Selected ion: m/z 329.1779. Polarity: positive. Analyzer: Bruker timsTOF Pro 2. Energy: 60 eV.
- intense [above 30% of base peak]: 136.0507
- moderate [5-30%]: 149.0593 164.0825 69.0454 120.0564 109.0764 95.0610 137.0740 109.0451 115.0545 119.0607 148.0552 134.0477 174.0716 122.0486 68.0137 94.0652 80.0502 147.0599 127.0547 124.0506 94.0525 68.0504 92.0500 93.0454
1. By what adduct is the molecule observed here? [M+H]+
2. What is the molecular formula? C18H21FN4O
3. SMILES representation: Cc1cc(F)cc2c1CN(C(=O)Nc1cn(C)nc1C1CC1)CC2
